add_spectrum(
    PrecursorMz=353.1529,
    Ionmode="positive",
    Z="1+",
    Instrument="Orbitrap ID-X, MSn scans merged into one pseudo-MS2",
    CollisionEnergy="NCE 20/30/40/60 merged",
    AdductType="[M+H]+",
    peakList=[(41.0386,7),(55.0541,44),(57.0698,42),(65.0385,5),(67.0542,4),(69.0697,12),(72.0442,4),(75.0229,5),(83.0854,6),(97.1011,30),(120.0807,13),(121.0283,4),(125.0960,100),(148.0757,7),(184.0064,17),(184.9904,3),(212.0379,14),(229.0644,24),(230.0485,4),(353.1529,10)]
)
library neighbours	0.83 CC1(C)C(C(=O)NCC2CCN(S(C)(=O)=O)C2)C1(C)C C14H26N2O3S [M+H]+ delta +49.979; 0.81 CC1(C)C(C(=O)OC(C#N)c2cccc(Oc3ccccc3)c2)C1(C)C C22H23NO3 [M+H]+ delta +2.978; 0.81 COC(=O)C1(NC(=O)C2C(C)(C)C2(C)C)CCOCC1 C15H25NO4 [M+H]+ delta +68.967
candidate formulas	C17H24N2O4S (-0.2 ppm), C15H26F2N2OS2 (+0.5 ppm), C17H30ClFS2 (-1.5 ppm), C17H22ClFN4O (-2.8 ppm), C12H24F4N2O3S (+3.5 ppm); 38 CHNOPSFCl formulas within 5 ppm
formula	C17H24N2O4S
smiles	CN(C)C(=O)c1ccc(S(=O)(=O)NC(=O)C2C(C)(C)C2(C)C)cc1
